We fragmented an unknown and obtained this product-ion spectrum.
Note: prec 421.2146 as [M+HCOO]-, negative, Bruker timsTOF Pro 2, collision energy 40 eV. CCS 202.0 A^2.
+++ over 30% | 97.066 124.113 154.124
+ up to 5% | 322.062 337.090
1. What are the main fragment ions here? 154.124 C9H16NO-, 124.113 C8H14N-, 97.066 C6H9O-
2. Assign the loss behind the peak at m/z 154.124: C13H14FNO4
3. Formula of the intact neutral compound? C21H29FN2O3
4. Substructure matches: urea; benzene ring; aryl fluoride
5. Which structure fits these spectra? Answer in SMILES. O=C(NC1CCOC(c2ccc(F)cc2)C1)N1CCOCC2(CCCC2)C1
